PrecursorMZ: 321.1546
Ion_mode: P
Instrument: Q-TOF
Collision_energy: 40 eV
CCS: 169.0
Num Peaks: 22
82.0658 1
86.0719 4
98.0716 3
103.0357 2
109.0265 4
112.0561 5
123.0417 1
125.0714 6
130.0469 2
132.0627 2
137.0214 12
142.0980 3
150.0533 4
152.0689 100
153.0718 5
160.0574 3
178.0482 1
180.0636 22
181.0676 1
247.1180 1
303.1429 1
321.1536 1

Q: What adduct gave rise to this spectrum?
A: [M+NH4]+
Q: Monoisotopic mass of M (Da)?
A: 303.1219
Q: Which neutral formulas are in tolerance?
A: C14H20F2NO2P (+2.6 ppm), C15H17N3O4 (-3.7 ppm), C10H20F3N3O2S (-6.8 ppm), C10H23ClFN3O2S (+8.0 ppm); 35 CHNOPSFCl formulas within 10 ppm
Q: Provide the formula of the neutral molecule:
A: C15H17N3O4
Q: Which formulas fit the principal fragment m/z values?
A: 180.0636 C9H10NO3+, 152.0689 C8H10NO2+, 137.0214 C7H5O3+
Q: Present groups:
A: carboxylic acid; amide; methoxy; benzene ring; pyrazole
Q: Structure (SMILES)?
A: CCn1ccc(CC(=O)Nc2ccc(C(=O)O)c(OC)c2)n1
